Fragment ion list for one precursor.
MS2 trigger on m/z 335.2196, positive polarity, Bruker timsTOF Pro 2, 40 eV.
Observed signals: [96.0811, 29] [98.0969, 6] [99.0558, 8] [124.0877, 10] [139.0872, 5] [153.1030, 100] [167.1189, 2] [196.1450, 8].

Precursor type [M+H]+; M(neutral) = 335.2196 - 1.0073 = 334.2123 Da.
My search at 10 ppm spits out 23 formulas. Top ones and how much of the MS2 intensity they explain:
C13H27FN6O3 -1.6 ppm, 100%
C16H26N6O2 +1.8 ppm, 100%
C14H31N4O3P -3.2 ppm, 100%
C13H30N6O2S -8.3 ppm, 100%
Rather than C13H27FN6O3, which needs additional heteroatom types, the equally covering C16H26N6O2 is selected (+1.8 ppm, RDBE 7).
Proposed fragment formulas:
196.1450 C10H18N3O+, loss of C6H9N3O
153.1030 C8H13N2O+, loss of C8H14N4O
124.0877 C6H10N3+, loss of C10H17N3O2
99.0558 C4H7N2O+, loss of C12H20N4O
96.0811 C6H10N+, loss of C10H17N5O2
Structure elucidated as Cc1cc(NC(=O)CN2CCC(N3CCN(C)C3=O)CC2)n(C)n1; its formula is C16H26N6O2.
Caveat: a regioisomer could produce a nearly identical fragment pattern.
